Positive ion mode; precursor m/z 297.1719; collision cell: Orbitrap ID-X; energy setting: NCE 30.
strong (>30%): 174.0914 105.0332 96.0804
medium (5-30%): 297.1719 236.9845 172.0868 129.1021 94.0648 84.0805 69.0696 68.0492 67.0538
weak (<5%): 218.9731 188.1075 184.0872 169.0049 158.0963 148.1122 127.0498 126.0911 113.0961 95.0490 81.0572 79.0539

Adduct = [M+H]+
Neutral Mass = 296.1637
Precursor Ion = C17H21N4O+
Fragments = 174.0914 C11H12NO+; 105.0332 C7H5O+; 96.0804 C6H10N+
Diagnostic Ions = 105.0332 = benzoyl
Formula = C17H20N4O
Smiles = c1(C(=O)N2CCC(Cn3cc(C4CC4)nn3)C2)ccccc1
